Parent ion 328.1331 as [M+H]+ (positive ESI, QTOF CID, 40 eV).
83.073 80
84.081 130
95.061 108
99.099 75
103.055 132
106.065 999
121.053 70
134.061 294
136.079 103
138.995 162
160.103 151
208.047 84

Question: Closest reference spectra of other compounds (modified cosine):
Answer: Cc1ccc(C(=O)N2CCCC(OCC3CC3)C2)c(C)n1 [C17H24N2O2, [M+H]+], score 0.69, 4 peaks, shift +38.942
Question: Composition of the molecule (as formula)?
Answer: C14H21N3O4S
Question: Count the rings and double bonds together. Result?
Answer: 6
Question: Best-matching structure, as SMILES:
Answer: CC1CN(S(=O)(=O)NCc2ccc(C(N)=O)cc2)CC(C)O1
